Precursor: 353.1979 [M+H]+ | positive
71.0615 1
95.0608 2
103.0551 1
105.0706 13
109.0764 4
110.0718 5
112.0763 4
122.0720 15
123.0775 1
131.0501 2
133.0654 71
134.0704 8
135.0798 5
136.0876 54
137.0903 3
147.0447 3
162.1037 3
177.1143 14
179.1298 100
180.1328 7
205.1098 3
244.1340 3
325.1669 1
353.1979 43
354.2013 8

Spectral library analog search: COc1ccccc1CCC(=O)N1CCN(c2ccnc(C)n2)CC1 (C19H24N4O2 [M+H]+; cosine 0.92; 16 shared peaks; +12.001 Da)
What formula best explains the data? C20H24N4O2
Compound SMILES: Cc1nccc(N2CCN(C(=O)CC3CCOc4ccccc43)CC2)n1
MS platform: Bruker timsTOF Pro 2
Collision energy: 40 eV
CCS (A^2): 181.2
